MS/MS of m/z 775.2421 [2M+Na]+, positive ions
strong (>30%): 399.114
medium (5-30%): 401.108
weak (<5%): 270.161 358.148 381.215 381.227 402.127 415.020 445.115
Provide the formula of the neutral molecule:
C19H21FN2O3S
MS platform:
Bruker timsTOF Pro 2
Energy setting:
20/40/60 eV combined
CCS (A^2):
265.7
